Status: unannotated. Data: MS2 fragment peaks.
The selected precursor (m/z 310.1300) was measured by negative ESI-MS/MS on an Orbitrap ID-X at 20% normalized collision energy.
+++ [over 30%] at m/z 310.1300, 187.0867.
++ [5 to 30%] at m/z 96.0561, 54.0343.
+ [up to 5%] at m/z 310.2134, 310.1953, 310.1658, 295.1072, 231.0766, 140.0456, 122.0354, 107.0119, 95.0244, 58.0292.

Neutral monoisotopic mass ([M-H]-): 310.1300 + 1.0073 = 311.1373 Da
Even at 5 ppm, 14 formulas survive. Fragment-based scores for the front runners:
C16H17N5O2 -3.0 ppm, 100%
C8H19ClFN9O -4.0 ppm, 92%
C10H22ClN5O4 +4.0 ppm, 88%
C9H22N5O5P +4.6 ppm, 91%
Highest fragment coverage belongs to C16H17N5O2, which deviates by -3.0 ppm and has RDBE 11.
Fragments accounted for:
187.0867 C11H11N2O-, loss of C5H5N3O
122.0354 C5H4N3O-, loss of C11H12N2O
96.0561 C4H6N3-, loss of C12H10N2O2
We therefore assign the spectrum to COc1ccc(-c2cc(C(=O)Nc3cnn(C)c3)n(C)n2)cc1, a compound of formula C16H17N5O2.
